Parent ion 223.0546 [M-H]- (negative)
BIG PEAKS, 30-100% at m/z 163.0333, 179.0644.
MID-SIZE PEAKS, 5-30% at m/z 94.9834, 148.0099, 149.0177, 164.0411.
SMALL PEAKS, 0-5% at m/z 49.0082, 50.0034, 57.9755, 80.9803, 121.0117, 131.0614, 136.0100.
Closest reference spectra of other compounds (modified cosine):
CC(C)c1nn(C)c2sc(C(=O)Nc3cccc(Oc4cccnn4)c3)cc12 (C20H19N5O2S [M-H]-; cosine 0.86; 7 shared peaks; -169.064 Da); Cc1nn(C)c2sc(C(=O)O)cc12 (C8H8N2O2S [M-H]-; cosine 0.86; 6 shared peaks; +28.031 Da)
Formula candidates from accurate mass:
C10H12N2O2S (-0.3 ppm), C8H14FO4P (+2.2 ppm), C7H10F2N2O4 (+4.5 ppm); 8 CHNOPSFCl formulas within 5 ppm
Q: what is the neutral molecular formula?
C10H12N2O2S
Annotated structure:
Cn1nc(C(C)C)c2cc(C(=O)O)sc21
Instrument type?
Orbitrap ID-X, MSn scans merged into one pseudo-MS2
Which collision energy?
merged NCE 15/20/40/60
